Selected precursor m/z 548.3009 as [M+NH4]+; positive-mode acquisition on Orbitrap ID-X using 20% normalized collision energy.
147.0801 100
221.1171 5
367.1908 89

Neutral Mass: 530.2668
Candidate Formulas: C33H38O6 (+0.4 ppm), C21H38F4N6O3S (+1.6 ppm), C28H39ClN4O4 (+2.1 ppm), C19H35F5N10S (-3.1 ppm); 136 CHNOPSFCl formulas within 5 ppm
Formula: C33H38O6
Name: Glycerol phenylbutyrate
Smiles: O=C(CCCc1ccccc1)OCC(COC(=O)CCCc1ccccc1)OC(=O)CCCc1ccccc1
